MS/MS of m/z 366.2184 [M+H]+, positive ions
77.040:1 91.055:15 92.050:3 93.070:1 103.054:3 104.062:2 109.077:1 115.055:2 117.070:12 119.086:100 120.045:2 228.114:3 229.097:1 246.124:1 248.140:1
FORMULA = C22H27N3O2
GROUPS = amide; tertiary amine; benzene ring; pyridine; morpholine; pyrrolidine
SMILES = CCc1ccccc1CN1CC2OCCN(C(=O)c3ncccc3C)C2C1
INSTRUMENT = Bruker timsTOF Pro 2
COLLISION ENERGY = 40 eV
CCS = 191.5
